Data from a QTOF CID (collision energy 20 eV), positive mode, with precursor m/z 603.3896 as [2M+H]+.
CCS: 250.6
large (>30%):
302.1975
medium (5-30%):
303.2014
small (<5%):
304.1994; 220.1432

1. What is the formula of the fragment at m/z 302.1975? C16H24N5O+
2. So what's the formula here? C16H23N5O
3. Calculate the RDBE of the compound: 8
4. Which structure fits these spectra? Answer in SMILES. n1cc(C2CCCCN2C(=O)Cc2c(C)n[nH]c2C)cn1C
